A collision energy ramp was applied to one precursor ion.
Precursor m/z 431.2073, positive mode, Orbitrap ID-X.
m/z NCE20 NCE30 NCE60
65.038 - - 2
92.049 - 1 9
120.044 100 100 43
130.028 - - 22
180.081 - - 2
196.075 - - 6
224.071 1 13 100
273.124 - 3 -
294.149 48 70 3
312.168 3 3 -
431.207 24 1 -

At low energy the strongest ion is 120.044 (C7H6NO+), but at high energy 224.071 (C14H10NO2+) outgrows it.
1. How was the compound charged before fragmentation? [M+H]+
2. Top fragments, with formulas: 294.149 C19H20NO2+, 224.071 C14H10NO2+, 130.028 C8H4NO+, 120.044 C7H6NO+
3. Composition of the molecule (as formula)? C25H26N4O3
4. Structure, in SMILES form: CCCCCOc1ccc(C2Nc3ccccc3C(=O)N2NC(=O)c2ccncc2)cc1
5. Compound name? N-(4-oxo-2-[4-(pentyloxy)phenyl]-1,4-dihydro-3(2H)-quinazolinyl)isonicotinamide
